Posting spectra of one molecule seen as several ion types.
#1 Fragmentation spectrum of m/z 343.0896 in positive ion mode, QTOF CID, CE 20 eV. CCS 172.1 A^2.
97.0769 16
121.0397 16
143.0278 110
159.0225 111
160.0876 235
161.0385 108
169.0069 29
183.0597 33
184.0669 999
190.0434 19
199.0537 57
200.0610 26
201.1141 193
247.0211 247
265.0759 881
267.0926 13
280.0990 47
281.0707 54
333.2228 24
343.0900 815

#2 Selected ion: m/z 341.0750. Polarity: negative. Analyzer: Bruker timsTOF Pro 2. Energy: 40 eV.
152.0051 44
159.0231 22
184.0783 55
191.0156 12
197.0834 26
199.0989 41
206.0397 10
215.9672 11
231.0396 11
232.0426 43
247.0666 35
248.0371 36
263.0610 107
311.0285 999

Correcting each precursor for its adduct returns 342.0823 from 343.0896 as [M+H]+, 342.0823 from 341.0750 as [M-H]-.
{"formula": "C13H18N4O3S2", "fragments": "from the [M-H]- precursor, 311.0285 C11H11N4O3S2-", "smiles": "Cc1nc(S(=O)(=O)Nc2cccc(N=S(C)(C)=O)c2)cn1C"}
